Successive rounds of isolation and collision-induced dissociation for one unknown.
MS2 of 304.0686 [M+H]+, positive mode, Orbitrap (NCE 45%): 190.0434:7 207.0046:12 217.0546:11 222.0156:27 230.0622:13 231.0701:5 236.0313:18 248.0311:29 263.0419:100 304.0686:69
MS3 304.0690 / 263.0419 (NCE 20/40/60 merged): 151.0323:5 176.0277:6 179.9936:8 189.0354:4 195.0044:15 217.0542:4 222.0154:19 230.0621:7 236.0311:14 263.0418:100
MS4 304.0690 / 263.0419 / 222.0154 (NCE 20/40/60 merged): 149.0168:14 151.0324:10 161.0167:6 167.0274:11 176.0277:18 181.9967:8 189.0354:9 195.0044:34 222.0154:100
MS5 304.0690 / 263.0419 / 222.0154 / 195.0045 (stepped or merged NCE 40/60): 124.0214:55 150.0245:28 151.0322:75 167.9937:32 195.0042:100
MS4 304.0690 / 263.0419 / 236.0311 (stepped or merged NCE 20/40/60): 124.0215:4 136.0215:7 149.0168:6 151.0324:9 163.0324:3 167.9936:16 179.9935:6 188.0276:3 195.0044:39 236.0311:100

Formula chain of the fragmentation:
C13H14N5S2+, minus C2H3N gives C11H11N4S2+, minus C2H3N gives C9H8N3S2+, minus CHN gives C8H7N2S2+
C13H14N5S2+, minus C2H3N gives C11H11N4S2+, minus CHN gives C10H10N3S2+
Best-fit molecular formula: C13H13N5S2
Deduced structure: CNc1nc(-c2cccc(-c3csc(NC)n3)n2)cs1
